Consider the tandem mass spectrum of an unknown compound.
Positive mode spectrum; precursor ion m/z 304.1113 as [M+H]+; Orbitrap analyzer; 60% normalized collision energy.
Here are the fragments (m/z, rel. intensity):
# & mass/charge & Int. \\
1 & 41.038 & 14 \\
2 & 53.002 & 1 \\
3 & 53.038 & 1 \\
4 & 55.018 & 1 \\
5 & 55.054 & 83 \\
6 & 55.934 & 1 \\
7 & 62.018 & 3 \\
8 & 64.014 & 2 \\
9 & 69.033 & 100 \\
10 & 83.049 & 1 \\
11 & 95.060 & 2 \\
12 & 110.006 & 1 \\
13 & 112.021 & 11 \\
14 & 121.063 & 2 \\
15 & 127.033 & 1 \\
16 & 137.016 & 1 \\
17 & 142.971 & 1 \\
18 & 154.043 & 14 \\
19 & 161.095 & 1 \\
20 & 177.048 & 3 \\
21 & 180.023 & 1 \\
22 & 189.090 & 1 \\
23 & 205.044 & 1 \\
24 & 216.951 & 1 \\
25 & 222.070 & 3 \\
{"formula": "C15H17N3O2S", "smiles": "Cc1sc(-c2nnc(C3CC3)o2)cc1NC(=O)C1CCC1", "name": "N-[5-(5-CYCLOPROPYL-1,3,4-OXADIAZOL-2-YL)-2-METHYLTHIOPHEN-3-YL]CYCLOBUTANECARBOXAMIDE"}
